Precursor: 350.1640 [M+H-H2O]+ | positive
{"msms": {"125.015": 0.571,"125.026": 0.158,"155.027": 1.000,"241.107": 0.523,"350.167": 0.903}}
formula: C18H26ClN3O3
fragments: 155.027 C8H8ClO+; 125.015 C7H6Cl+
smiles: O=C(NC1CCOCC1)N1CCN(CCOc2ccccc2Cl)CC1
instrument: Bruker timsTOF Pro 2
collision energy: stepped 20/40/60 eV
ccs: 184.2
